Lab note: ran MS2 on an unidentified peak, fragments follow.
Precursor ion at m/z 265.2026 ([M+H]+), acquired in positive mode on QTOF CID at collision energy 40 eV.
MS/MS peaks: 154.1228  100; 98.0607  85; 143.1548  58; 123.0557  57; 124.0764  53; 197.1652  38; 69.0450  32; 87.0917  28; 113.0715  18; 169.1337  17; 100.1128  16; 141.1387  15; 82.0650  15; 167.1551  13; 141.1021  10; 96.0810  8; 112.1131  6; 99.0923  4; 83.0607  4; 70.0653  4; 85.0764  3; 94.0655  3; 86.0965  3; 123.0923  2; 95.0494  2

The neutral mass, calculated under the [M+H]+ assumption, is 265.2026 - 1.0073 = 264.1953 Da.
Filtering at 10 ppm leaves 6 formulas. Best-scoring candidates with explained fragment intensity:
C14H24N4O +1.2 ppm, 100%
C11H25FN4O2 -3.1 ppm, 23%
C7H21FN10 +7.0 ppm, 48%
Flag: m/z 143.1548 has no C7H21FN10-derived formula; C14H24N4O gives C8H19N2+.
Scoring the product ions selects C14H24N4O (mass error +1.2 ppm, RDBE 5).
Taking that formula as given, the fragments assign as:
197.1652 C11H21N2O+, loss of C3H4N2
154.1228 C9H16NO+, loss of C5H9N3
143.1548 C8H19N2+, loss of C6H6N2O
124.0764 C7H10NO+, loss of C7H15N3
123.0557 C6H7N2O+, loss of C8H18N2
113.0715 C5H9N2O+, loss of C9H16N2
98.0607 C5H8NO+, loss of C9H17N3
87.0917 C4H11N2+, loss of C10H14N2O
69.0450 C3H5N2+, loss of C11H20N2O
Fragmentation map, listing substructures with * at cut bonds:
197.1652 *CCC(=O)N1CCN(CC(C)C)CC1
143.1548 *N1CCN(CC(C)C)CC1
123.0557 *C(=O)CCn1cccn1
113.0715 *C(=O)N1CCN(*)CC1
Correct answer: CC(C)CN1CCN(C(=O)CCn2cccn2)CC1 with formula C14H24N4O
